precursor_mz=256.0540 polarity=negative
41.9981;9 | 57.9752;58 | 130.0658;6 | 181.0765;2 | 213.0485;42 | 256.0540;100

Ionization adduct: [M-H]-. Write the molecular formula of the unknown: C13H11N3OS. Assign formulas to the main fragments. 130.0658 C9H8N-. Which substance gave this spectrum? PKG drug G1. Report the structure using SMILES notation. c1(=S)[nH]c(O)c(C=C2C(C)=Nc3ccccc32)[nH]1. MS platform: Orbitrap ID-X. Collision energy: merged NCE 20/30/60.
